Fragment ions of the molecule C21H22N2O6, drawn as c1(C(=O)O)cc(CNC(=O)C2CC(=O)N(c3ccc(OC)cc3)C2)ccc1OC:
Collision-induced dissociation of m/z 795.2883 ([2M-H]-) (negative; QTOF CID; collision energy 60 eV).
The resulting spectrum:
98.025 10
188.072 13
190.087 3
218.083 100
230.082 2
Collision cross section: 262.3
